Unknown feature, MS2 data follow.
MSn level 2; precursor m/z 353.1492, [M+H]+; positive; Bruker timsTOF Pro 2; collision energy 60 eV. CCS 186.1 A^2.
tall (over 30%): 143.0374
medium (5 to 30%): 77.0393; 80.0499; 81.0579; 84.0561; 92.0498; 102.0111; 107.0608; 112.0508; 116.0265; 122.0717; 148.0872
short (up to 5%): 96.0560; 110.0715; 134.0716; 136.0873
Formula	C15H21ClN6O2
Smiles	Cc1n[nH]c(C2CCC(CNC(=O)Cn3nc(C)c(Cl)c3C)O2)n1
